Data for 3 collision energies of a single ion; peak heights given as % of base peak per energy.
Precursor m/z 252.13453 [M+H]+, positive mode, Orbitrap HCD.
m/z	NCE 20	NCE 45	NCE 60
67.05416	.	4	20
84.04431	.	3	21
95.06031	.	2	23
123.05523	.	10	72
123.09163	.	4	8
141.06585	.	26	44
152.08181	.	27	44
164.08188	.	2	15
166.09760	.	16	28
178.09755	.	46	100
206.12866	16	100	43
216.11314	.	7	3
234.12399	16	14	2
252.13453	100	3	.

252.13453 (C12H18N3O3+) rules the low-energy spectrum, and 178.09755 (C9H12N3O+) rules the high-energy one.
Q: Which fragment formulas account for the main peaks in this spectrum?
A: 234.12399 C12H16N3O2+; 206.12866 C11H16N3O+; 178.09755 C9H12N3O+; 166.09760 C8H12N3O+; 164.08188 C8H10N3O+; 152.08181 C7H10N3O+; 123.05523 C6H7N2O+; 95.06031 C5H7N2+
Q: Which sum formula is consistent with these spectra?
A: C12H17N3O3
Q: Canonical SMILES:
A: OC(=O)C1CCCN(c2nc(C)cc(OC)n2)C1
Q: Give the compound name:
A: 1-(4-methoxy-6-methylpyrimidin-2-yl)piperidine-3-carboxylic acid
